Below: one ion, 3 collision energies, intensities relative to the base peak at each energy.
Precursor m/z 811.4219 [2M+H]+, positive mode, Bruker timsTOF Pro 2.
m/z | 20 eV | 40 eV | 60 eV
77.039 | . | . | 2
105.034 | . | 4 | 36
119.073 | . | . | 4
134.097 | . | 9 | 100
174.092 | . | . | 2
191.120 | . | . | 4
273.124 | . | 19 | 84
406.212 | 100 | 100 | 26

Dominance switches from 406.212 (C24H28N3O3+) to 134.097 (C9H12N+) across the collision energy range.
Peak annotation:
406.212 C24H28N3O3+, 273.124 C15H17N2O3+, 134.097 C9H12N+, 105.034 C7H5O+
Formula:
C24H27N3O3
Molecular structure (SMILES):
c1cccc(N2CC(C(=O)N3CCN(C(=O)c4ccccc4)CC3)CC2=O)c1CC
